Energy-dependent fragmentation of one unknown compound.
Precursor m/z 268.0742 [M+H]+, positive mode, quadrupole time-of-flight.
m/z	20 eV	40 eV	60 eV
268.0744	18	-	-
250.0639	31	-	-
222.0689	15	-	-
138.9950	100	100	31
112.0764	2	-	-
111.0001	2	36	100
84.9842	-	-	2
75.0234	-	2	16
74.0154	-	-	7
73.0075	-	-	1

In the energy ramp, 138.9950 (C7H4ClO+) starts as the base peak and 111.0001 (C6H4Cl+) ends as it.
1. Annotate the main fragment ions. 250.0639 C13H13ClNO2+, 222.0689 C12H13ClNO+, 138.9950 C7H4ClO+, 111.0001 C6H4Cl+, 75.0234 C6H3+
2. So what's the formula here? C13H14ClNO3
3. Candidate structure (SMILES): O=C(O)C1CCCN(C(=O)c2ccccc2Cl)C1
